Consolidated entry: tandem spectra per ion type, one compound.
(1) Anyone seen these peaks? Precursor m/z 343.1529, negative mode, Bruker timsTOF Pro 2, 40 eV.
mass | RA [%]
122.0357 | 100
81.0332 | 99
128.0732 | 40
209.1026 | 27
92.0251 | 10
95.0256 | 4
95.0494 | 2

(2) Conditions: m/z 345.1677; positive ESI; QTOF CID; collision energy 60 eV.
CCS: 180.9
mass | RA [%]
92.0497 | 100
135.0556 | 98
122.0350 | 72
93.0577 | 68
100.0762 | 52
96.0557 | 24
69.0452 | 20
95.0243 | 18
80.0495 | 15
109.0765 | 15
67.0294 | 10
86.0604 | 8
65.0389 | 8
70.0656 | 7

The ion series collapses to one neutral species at 344.1602 from 343.1529 as [M-H]-, 344.1604 from 345.1677 as [M+H]+.
{"formula": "C16H20N6O3", "fragments": "from the [M+H]+ precursor, 135.0556 C7H7N2O+; 122.0350 C5H4N3O+; 100.0762 C5H10NO+; 93.0577 C6H7N+; 92.0497 C6H6N+", "smiles": "O=C(NCc1cccnc1)Nc1cnn(CC(=O)N2CCOCC2)c1", "name": "3-{1-[2-(morpholin-4-yl)-2-oxoethyl]-1H-pyrazol-4-yl}-1-[(pyridin-3-yl)methyl]urea"}
